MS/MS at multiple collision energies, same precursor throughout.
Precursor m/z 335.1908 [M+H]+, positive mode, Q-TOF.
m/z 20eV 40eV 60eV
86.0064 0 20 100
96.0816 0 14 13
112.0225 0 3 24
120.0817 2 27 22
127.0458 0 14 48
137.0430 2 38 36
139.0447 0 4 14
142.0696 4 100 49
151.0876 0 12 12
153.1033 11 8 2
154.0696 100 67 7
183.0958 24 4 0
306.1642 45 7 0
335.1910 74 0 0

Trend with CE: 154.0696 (C8H12NS+) dominant early, 86.0064 (C3H4NS+) dominant late.
Assign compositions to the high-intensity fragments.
306.1642 C16H24N3OS+; 183.0958 C9H15N2S+; 154.0696 C8H12NS+; 153.1033 C8H13N2O+; 151.0876 C8H11N2O+; 142.0696 C7H12NS+; 139.0447 C7H9NS+; 137.0430 C8H9S+
What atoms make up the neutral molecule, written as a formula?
C17H26N4OS
Give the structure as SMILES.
s1c(CNCC2CCOC2c2ccnn2C)cnc1C(C)(C)C
